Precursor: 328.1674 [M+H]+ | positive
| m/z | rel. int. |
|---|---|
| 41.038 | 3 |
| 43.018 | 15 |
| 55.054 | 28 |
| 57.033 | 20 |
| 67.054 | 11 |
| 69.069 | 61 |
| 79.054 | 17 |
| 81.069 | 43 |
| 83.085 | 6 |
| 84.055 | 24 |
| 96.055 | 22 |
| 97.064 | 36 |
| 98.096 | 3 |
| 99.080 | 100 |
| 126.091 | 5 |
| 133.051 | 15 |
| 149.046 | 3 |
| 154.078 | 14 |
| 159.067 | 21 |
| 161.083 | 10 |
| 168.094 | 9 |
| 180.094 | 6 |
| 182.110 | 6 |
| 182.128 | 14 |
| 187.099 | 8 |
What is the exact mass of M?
327.1617
Possible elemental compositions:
C12H23F2N3O5 (-1.4 ppm), C18H21F4N (-2.7 ppm), C14H27ClFNO4 (-3.5 ppm), C15H25N3O3S (-4.7 ppm); 18 CHNOPSFCl formulas within 5 ppm
Which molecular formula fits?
C15H25N3O3S
Q: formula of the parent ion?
C15H26N3O3S+
How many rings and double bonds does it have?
5
SMILES:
C1CC(Cn2cc(NS(=O)(=O)C3CCCCC3)cn2)CCO1
Instrument:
Orbitrap ID-X
Energy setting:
60% (normalized)
